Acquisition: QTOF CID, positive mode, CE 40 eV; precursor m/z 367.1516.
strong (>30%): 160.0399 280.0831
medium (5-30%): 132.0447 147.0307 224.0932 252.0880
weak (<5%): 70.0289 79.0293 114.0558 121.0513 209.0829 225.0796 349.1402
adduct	[M+H]+
neutral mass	366.1440
precursor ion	C18H19N6O3+
fragments	280.0831 C14H10N5O2+, 252.0880 C13H10N5O+, 224.0932 C12H10N5+, 160.0399 C9H6NO2+, 147.0307 C6H3N4O+, 132.0447 C8H6NO+
neutral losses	C4H9NO (morpholine) to 280.0831
formula	C18H18N6O3
rdbe	13
groups	amide; benzene ring; morpholine; pyrimidine
smiles	Cc1ccc(NC(=O)c2nc3ncccn3n2)cc1C(=O)N1CCOCC1
